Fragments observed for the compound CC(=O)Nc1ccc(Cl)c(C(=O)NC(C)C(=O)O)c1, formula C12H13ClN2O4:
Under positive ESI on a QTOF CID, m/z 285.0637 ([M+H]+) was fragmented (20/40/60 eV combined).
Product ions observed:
72.984 <3> | 90.034 <13> C6H4N+ | 99.000 <24> | 126.011 <26> C6H5ClN+ | 126.995 <5> | 140.027 <3> C7H7ClN+ | 154.006 <5> C7H5ClNO+ | 168.021 <22> C8H7ClNO+ | 196.017 <100> C9H7ClNO2+
